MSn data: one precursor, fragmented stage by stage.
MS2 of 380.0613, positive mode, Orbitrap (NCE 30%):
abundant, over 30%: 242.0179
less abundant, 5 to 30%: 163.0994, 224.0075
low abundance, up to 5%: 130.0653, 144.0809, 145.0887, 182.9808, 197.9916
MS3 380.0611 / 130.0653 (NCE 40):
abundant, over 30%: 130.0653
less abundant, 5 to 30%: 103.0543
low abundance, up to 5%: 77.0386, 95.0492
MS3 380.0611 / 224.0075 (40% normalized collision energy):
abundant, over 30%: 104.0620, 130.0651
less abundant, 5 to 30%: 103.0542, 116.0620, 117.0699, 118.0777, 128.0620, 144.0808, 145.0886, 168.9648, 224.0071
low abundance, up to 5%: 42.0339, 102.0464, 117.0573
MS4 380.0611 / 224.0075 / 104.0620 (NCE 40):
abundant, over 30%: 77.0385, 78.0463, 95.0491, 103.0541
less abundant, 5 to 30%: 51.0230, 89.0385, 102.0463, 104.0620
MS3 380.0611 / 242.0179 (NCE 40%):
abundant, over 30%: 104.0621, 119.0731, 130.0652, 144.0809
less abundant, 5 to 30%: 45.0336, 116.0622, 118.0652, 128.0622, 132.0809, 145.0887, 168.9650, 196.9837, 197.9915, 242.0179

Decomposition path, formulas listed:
C16H19BrN3O3+, minus C7H11BrN2O3 gives C9H8N+
C16H19BrN3O3+, minus C6H8N2O3 gives C10H11BrN+, minus C2H3BrN gives C8H8+
C16H19BrN3O3+, minus C6H6N2O2 gives C10H13BrNO+
- Ion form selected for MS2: [M+H]+
- Candidate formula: C16H18BrN3O3
- SMILES: Cc1cc(CNC(=O)N2CCOC(c3ccccc3Br)C2)on1
